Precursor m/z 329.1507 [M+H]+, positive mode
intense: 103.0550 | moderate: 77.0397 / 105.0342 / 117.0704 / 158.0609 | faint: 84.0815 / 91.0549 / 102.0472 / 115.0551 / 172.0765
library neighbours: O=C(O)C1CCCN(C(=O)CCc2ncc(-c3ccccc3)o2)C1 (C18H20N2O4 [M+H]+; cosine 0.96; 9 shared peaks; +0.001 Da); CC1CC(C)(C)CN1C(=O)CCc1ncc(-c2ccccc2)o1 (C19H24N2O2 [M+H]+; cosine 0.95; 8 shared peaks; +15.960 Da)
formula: C18H20N2O4
smiles: CC1(C(=O)O)CCN(C(=O)CCc2ncc(-c3ccccc3)o2)C1
instrument: Bruker timsTOF Pro 2
collision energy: 60 eV
ccs: 181.1
